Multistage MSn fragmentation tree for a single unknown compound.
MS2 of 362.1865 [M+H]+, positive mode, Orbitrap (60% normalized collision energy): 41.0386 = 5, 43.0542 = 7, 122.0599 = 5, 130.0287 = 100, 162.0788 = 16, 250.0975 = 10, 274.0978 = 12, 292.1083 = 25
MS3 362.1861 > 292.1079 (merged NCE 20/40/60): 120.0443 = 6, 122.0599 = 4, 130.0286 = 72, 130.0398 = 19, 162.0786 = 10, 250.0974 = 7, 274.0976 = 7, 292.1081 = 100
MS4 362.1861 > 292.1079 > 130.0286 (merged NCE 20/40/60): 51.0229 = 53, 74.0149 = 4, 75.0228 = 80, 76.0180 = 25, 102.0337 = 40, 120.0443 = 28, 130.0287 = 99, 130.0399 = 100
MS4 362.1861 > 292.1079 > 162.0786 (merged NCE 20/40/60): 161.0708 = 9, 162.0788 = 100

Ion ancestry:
C22H24N3O2+ -(C5H10)-> C17H14N3O2+ -(C9H10N2O)-> C8H4NO+
C22H24N3O2+ -(C5H10)-> C17H14N3O2+ -(C8H4NO)-> C9H10N2O+
FORMULA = C22H23N3O2
SMILES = CC(C)CCN1C(=O)CCc2cc(NC(=O)c3ccc(C#N)cc3)ccc21
